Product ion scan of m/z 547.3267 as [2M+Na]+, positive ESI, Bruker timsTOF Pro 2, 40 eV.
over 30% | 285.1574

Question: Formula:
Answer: C15H22N2O2
Question: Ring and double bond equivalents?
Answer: 6
